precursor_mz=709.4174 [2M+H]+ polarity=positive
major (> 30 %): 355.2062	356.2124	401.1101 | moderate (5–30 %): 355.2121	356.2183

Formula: C20H26N4O2
Fragments: 355.2121 C20H27N4O2+
Rdbe: 10
Instrument: Bruker timsTOF Pro 2
Collision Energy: 20 eV
Ccs: 242.7
